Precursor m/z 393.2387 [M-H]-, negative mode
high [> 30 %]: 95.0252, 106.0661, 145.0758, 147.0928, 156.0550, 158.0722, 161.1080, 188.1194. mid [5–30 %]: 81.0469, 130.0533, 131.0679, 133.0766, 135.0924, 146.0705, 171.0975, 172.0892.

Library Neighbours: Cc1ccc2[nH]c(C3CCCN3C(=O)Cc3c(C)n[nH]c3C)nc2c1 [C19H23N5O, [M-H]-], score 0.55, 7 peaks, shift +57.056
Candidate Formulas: C22H35FN2OS (+1.4 ppm), C21H37ClF2O2 (+2.4 ppm), C22H30N6O (-5.4 ppm); 41 CHNOPSFCl formulas within 10 ppm
Formula: C22H30N6O
Smiles: Cn1cc(NC(=O)N2C3C=C(c4ccnn4C)CC2CC3)c(C2CCCCC2)n1
Instrument: Bruker timsTOF Pro 2
Collision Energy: 60 eV
Ccs: 213.2
